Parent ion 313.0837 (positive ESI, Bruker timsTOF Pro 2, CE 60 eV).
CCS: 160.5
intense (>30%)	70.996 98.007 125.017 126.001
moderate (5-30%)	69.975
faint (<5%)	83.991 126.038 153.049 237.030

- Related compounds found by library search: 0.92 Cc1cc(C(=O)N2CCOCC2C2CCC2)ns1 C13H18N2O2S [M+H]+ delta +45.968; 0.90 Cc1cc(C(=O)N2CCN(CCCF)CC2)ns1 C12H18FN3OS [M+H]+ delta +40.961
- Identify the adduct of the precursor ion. [M+H]+
- Which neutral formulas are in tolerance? C17H8N6O (+1.5 ppm), C10H14F2N2O7 (-1.5 ppm), C11H15F3N2O3S (+2.8 ppm), C7H14F2N8S2 (+4.3 ppm), C8H11F3N6O4 (-9.5 ppm); 66 CHNOPSFCl formulas within 10 ppm
- Formula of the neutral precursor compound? C11H15F3N2O3S
- Please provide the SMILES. COCCN(CC(O)C(F)(F)F)C(=O)c1cc(C)sn1
